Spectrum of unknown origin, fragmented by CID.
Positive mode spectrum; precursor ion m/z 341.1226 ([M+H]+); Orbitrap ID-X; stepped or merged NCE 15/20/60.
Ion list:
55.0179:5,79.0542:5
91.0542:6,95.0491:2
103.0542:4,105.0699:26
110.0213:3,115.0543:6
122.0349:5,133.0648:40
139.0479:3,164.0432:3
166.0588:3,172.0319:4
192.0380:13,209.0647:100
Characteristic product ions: 91.0542 = benzyl/tropylium
Formula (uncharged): C15H15F3N4O2
In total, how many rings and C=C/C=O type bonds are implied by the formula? 9
Output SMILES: O=C(Nc1cnn(CC(F)(F)F)c1)NC1c2ccccc2CC1O
